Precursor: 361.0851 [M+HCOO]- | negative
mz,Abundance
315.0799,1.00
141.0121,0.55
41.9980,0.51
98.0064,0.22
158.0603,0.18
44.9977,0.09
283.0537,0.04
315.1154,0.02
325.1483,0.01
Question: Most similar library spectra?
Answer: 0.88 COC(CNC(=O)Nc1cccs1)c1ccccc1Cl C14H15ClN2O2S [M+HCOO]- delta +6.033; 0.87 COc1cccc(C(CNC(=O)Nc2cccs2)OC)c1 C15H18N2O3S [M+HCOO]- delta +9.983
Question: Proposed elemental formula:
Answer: C16H16N2O3S
Question: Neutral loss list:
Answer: CH2O2 (formic acid from the adduct) to 315.0799
Question: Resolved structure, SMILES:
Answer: COC(CNC(=O)Nc1cccs1)c1cc2ccccc2o1
Question: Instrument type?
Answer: Orbitrap ID-X
Question: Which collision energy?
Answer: NCE 20%
